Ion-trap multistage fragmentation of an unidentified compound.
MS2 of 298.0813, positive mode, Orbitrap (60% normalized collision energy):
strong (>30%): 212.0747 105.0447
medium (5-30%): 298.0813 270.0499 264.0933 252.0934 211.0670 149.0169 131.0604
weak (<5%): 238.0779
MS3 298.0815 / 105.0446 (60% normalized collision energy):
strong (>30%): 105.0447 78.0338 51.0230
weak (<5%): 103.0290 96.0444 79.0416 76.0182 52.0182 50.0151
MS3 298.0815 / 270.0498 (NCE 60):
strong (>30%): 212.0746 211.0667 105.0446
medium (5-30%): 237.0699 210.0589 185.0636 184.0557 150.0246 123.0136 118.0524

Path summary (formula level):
C16H13FN3S+, minus C2H4 gives C14H9FN3S+
ADDUCT: [M+H]+
FORMULA: C16H12FN3S
CLASS: Organoheterocyclic compounds > Azoles > Imidazoles
SMILES: Fc1ccc(-c2nc3n(c2-c2ccncc2)CCS3)cc1
